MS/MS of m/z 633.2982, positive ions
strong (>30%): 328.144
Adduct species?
[2M+Na]+
What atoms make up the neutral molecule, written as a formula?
C16H20FN3O2
Instrument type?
Bruker timsTOF Pro 2
Collision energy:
20 eV
Collision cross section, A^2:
255.5
